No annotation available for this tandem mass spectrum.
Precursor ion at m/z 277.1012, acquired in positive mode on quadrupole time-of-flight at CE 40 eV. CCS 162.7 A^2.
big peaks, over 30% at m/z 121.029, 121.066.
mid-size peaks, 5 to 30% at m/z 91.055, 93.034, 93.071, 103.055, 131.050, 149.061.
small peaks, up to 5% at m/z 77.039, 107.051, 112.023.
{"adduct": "[M+H]+", "neutral_mass": "276.0932", "diagnostic_ions": "77.039 = phenyl", "formula": "C14H16N2O2S", "rdbe": "8", "name": "2-ethoxy-N-[(2-methyl-1,3-thiazol-4-yl)methyl]benzamide", "smiles": "CCOc1ccccc1C(=O)NCc1csc(C)n1"}
